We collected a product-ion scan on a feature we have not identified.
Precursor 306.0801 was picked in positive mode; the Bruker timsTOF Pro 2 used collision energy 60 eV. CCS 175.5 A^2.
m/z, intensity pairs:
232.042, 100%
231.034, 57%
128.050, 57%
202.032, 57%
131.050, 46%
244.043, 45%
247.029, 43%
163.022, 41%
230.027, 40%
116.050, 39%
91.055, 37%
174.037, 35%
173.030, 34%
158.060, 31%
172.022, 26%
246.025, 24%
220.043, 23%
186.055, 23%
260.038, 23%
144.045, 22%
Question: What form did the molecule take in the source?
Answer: [M+H]+
Question: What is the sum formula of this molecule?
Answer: C15H15NO4S
Question: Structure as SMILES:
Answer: c1cc(OC)c(OC)cc1C=Cc1ncc(C(=O)OC)s1
